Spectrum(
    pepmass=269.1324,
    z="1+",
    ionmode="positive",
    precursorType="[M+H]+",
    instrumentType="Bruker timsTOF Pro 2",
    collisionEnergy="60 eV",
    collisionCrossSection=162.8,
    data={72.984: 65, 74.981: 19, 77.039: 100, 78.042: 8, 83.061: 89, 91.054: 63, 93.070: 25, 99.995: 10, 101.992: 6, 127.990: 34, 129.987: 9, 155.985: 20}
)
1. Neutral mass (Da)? 268.1245
2. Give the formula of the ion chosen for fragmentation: C13H21N2O2S+
3. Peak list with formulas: 93.070 C7H9+, 91.054 C7H7+, 83.061 C4H7N2+, 77.039 C6H5+
4. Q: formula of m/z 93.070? C7H9+
5. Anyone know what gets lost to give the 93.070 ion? C6H12N2O2S
6. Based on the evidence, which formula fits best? C13H20N2O2S
7. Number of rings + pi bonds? 5
8. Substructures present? carboxylic acid; thioether; pyrazole
9. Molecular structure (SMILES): CSCC1CCC(C(=O)O)(n2cc(C)cn2)CC1
